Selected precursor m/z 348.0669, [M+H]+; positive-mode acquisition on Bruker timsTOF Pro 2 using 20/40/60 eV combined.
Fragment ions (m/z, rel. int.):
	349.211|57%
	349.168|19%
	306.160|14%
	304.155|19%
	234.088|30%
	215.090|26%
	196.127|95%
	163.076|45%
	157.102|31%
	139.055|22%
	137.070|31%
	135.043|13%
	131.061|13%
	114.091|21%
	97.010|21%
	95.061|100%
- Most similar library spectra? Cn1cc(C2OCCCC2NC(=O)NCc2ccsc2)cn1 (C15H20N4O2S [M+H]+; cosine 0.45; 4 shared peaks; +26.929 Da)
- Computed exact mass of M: 347.0594
- Candidate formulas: C14H18ClNO5S (+0.6 ppm), C11H17F3NO4PS (+8.1 ppm), C9H15F6NO4S (-8.6 ppm); 105 CHNOPSFCl formulas within 10 ppm
- What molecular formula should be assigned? C14H18ClNO5S
- Write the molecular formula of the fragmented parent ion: C14H19ClNO5S+
- Which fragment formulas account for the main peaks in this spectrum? 114.091 C6H12NO+
- Structure, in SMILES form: C1(COC)(C(=O)O)CCCN1S(=O)(=O)c1ccc(C)cc1Cl
